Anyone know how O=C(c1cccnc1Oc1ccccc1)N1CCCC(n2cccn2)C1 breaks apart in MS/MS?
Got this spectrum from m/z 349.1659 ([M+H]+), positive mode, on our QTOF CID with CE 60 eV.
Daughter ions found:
strong (>30%): 198.0552 [C12H8NO2+] 170.0604 [C11H8NO+] 142.0653 [C10H8N+] 115.0543
medium (5-30%): 78.0339 [C5H4N+] 77.0387 [C6H5+]
weak (<5%): 146.0600 [C9H8NO+] 141.0567 [C10H7N+] 140.0501 [C10H6N+] 127.0539 122.0234 [C6H4NO2+] 109.0282
Collision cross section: 178.8
